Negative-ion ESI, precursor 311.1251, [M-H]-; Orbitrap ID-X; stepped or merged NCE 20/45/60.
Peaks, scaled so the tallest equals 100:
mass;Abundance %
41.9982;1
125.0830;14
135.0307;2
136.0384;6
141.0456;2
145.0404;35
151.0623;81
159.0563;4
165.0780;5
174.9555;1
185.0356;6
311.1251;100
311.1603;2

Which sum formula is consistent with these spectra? C15H16N6O2. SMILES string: CC(C)c1nc(NC(=O)Cn2cnc3ccccc3c2=O)n[nH]1.
